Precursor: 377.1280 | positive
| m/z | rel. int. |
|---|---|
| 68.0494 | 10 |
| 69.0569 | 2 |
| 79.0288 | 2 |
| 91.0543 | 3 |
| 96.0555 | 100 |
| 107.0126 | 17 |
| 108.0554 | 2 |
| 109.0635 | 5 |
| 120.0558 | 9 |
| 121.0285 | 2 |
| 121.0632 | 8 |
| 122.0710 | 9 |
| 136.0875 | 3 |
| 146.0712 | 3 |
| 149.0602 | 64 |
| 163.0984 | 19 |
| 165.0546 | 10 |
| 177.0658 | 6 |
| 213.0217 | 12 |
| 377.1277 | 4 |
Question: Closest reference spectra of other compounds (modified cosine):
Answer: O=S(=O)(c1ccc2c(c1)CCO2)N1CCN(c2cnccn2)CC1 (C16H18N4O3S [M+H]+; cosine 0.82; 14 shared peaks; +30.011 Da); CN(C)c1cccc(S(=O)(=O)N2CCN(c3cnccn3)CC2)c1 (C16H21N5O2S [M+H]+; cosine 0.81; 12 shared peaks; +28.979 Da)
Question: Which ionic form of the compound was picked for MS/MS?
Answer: [M+H]+
Question: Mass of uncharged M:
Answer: 376.1205
Question: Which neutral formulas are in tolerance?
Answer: C17H20N4O4S (+0.5 ppm), C16H25ClN2O4S (-4.3 ppm), C15H22F5O3P (-5.2 ppm), C11H25ClN4O6S (+6.4 ppm); 128 CHNOPSFCl formulas within 10 ppm
Question: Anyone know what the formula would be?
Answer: C17H20N4O4S
Question: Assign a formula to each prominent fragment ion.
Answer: 213.0217 C9H9O4S+, 163.0984 C8H11N4+, 149.0602 C9H9O2+, 122.0710 C6H8N3+, 120.0558 C6H6N3+, 107.0126 C6H3O2+, 96.0555 C4H6N3+, 68.0494 C4H6N+
Question: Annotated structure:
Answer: O=S(=O)(c1ccc2c(c1)OCCCO2)N1CCN(c2ncccn2)CC1
Question: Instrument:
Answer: Bruker timsTOF Pro 2
Question: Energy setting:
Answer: 40 eV
Question: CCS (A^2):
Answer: 186.0
